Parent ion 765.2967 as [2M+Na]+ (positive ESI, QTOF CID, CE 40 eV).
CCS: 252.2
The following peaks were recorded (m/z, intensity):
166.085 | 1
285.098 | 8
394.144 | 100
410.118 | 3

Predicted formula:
C21H22FNO4
Write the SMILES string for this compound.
C(Oc1ccccc1C(=O)OCC(=O)N1CCCCC1)c1ccc(F)cc1
